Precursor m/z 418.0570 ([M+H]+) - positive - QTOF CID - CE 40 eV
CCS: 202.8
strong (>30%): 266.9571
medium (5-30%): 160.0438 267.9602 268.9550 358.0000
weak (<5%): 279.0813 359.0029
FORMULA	C19H17BrFN3O2
SMILES	CCCOc1ccccc1NC(=O)c1nn(-c2ccccc2F)cc1Br
